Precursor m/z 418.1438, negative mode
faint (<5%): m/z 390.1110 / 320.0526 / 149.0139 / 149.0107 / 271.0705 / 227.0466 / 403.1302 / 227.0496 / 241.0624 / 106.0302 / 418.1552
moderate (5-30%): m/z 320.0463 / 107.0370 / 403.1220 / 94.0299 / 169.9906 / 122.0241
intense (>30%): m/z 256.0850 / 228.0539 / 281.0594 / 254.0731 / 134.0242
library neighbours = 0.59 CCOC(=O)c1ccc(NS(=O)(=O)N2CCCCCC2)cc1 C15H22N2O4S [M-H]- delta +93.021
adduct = [M-H]-
candidate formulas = C20H25N3O5S (-1.0 ppm), C13H31ClN5O4PS (-2.9 ppm), C13H25F3N5O5P (-8.3 ppm); 151 CHNOPSFCl formulas within 10 ppm
formula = C20H25N3O5S
smiles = CCOc1ncccc1C(=O)Nc1ccc(OC)c(S(=O)(=O)N2CCCCC2)c1
instrument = Bruker timsTOF Pro 2
collision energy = 40 eV
ccs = 203.4
